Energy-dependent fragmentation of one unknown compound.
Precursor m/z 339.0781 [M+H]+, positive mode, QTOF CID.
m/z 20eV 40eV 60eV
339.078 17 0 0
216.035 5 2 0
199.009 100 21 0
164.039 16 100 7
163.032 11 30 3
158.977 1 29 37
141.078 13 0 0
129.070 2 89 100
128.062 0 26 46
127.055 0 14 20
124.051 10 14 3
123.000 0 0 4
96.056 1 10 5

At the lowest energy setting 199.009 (C10H9Cl2+) is the base peak; at the highest, 129.070 (C10H9+) is.
1. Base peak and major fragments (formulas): 199.009 C10H9Cl2+, 164.039 C10H9Cl+, 163.032 C10H8Cl+, 158.977 C7H5Cl2+, 141.078 C5H9N4O+, 129.070 C10H9+, 128.062 C10H8+, 127.055 C10H7+
2. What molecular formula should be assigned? C15H16Cl2N4O
3. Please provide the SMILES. Cc1n[nH]c(CC(=O)NC(c2c(Cl)cccc2Cl)C2CC2)n1
